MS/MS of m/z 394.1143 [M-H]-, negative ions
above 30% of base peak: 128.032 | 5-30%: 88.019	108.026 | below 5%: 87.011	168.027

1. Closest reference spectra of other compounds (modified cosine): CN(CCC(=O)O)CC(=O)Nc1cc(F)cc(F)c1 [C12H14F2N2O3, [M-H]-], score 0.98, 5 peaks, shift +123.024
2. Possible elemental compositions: C19H20ClF2N3O2 (+0.9 ppm), C13H23FN5O4PS (+5.9 ppm), C15H16ClF2N9 (+7.7 ppm), C17H21F4NO3S (+9.5 ppm); 142 CHNOPSFCl formulas within 10 ppm
3. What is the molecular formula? C19H20ClF2N3O2
4. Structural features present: amide; tertiary amine; benzene ring; aryl fluoride; aryl chloride
5. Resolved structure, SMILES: N(CCc1ccc(Cl)cc1)C(=O)CN(C)CC(=O)Nc1cc(F)cc(F)c1
6. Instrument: Bruker timsTOF Pro 2
7. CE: 60 eV
8. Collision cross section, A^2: 190.5
